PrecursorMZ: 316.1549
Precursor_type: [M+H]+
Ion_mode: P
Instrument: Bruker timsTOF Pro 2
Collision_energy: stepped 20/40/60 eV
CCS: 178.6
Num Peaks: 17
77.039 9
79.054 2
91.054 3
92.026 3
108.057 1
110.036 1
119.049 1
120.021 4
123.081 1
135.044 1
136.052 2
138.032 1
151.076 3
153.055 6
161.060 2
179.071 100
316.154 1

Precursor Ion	C18H22NO4+
Formula	C18H21NO4
Groups	alcohol, methoxy, secondary amine, benzene ring
Smiles	COc1cc(CNCc2ccccc2CO)cc2c1OCCO2
